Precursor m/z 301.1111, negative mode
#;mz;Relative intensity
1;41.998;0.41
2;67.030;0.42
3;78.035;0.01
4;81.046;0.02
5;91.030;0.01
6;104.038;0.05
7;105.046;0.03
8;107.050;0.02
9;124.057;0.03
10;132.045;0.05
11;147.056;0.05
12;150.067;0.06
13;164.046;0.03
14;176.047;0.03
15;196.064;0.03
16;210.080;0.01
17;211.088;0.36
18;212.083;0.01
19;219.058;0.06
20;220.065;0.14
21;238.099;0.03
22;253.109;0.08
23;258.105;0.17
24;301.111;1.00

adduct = [M-H]-
formula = C15H15FN4O2
precursor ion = C15H14FN4O2-
fragments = 258.105 C14H13FN3O-, 253.109 C14H13N4O-, 220.065 C11H9FN2O2-, 67.030 C3H3N2-, 41.998 CNO-
neutral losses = CHNO (isocyanic acid) to 258.105
diagnostic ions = 41.998 = cyanate
smiles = Cc1ccc(F)c(N2C(=O)NC(C)(Cn3cccn3)C2=O)c1
instrument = Orbitrap ID-X, MSn scans merged into one pseudo-MS2
collision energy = stepped or merged NCE 20/30/40/60
